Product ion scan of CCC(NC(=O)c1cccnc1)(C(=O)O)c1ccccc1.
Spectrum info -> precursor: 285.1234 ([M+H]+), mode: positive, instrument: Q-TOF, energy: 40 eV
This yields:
mz <- c(123.0561, 80.0499, 210.0792, 106.0297, 78.0342, 134.0606, 136.0761, 108.0454)
y <- c(100, 18, 11, 10, 9, 8, 5, 5)
ann <- c("C6H7N2O+", "C5H6N+", "C13H10N2O+", "C6H4NO+", "C5H4N+", "C8H8NO+", "C8H10NO+", "C6H6NO+")
CCS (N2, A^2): 173.0
